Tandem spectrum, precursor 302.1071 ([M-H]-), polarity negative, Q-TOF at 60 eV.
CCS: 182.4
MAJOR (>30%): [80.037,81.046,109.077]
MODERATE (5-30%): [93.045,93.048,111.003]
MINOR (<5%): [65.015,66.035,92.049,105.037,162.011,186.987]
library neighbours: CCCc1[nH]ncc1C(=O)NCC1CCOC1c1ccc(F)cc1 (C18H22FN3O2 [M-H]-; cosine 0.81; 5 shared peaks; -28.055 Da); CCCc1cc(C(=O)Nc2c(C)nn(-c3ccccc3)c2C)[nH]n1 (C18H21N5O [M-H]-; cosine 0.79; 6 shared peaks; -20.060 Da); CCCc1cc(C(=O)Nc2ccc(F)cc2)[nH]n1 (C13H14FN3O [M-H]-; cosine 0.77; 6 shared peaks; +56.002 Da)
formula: C16H18ClN3O
rdbe: 9
groups: amide; benzene ring; pyrazole; aryl chloride
smiles: CCCc1cc(C(=O)NC2CC2c2ccc(Cl)cc2)[nH]n1
name: N-[(1R,2S)-2-(4-chlorophenyl)cyclopropyl]-3-propyl-1H-pyrazole-5-carboxamide
